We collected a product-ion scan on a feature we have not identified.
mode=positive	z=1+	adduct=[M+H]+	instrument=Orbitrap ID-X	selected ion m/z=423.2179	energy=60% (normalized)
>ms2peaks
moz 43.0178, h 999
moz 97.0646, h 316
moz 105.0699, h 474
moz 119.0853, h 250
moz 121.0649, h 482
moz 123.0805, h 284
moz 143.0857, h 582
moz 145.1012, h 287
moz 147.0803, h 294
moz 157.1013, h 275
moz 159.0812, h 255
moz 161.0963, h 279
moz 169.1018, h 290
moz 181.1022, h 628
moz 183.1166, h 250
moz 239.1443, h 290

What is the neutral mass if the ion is [M+H]+? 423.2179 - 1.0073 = 422.2106 Da.
Formula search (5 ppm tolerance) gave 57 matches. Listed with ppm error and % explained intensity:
C23H31FO6 +0.4 ppm, 100%
C14H25F3N10O2 -1.9 ppm, 100%
C24H27FN4O2 -2.8 ppm, 100%
Tied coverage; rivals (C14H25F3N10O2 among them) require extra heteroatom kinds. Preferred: C23H31FO6, +0.4 ppm, RDBE 8.
Key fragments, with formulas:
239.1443 C14H20FO2+, loss of C9H12O4
181.1022 C11H14FO+, loss of C12H18O5
169.1018 C10H14FO+, loss of C13H18O5
147.0803 C10H11O+, loss of C13H21FO5
143.0857 C11H11+, loss of C12H21FO6
121.0649 C8H9O+, loss of C15H23FO5
105.0699 C8H9+, loss of C15H23FO6
97.0646 C6H9O+, loss of C17H23FO5
43.0178 C2H3O+, loss of C21H29FO5
Substructures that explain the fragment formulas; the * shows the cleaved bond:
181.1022 *C1CCC2=CC(=O)CCC2(C)C1(*)F
121.0649 *CC1=CC(=O)CCC1(*)C
Structure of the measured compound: Fludrocortisone acetate, C23H31FO6, CC(=O)OCC(=O)C1(O)CCC2C3CCC4=CC(=O)CCC4(C)C3(F)C(O)CC21C.
